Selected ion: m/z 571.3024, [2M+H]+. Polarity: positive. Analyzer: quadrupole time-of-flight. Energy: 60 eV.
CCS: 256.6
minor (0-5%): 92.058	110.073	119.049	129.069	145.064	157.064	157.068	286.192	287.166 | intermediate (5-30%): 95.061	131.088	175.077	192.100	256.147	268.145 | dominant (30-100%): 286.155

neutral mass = 285.1477
formula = C16H19N3O2
rdbe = 9
smiles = Cc1n[nH]c(C)c1NC(=O)c1cccc(C2CCOC2)c1
